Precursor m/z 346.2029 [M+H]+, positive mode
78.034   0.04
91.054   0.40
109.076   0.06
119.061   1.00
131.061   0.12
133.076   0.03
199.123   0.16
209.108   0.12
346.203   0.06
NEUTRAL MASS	345.1953
FORMULA	C21H23N5
FRAGMENTS	209.108 C14H13N2+; 199.123 C13H15N2+; 131.061 C8H7N2+; 119.061 C7H7N2+; 91.054 C7H7+
RDBE	13
SMILES	Cc1nn(Cc2ccccc2)c(C)c1CNCc1cnc2ccccn12
INSTRUMENT	Bruker timsTOF Pro 2
COLLISION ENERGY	40 eV
CCS	171.2
